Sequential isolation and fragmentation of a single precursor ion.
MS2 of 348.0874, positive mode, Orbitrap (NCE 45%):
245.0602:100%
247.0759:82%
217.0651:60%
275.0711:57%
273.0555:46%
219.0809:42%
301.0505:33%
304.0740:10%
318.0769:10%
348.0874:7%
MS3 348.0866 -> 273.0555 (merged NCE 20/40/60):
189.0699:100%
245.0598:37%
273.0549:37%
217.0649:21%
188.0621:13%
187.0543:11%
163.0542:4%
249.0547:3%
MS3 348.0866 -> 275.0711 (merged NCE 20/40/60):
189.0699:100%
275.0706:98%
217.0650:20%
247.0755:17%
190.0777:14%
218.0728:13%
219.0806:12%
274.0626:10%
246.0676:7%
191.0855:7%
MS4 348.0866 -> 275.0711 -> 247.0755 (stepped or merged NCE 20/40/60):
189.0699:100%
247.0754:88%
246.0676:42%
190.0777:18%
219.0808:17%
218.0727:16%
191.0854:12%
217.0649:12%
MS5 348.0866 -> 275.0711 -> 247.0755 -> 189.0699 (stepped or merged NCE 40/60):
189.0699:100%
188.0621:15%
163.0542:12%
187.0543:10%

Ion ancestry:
C20H14NO5+ -(C2H5NO2)-> C18H9O3+
C20H14NO5+ -(C2H3NO2)-> C18H11O3+ -(CO)-> C17H11O2+ -(C2H2O2)-> C15H9+
Adduct	[M+H]+
Formula	C20H13NO5
Name	Helioxanthin derivative 5-4-2
Smiles	O1COc2ccc(-c3c4c(cc5ccc6c(c35)OCO6)C(=O)NC4)cc21
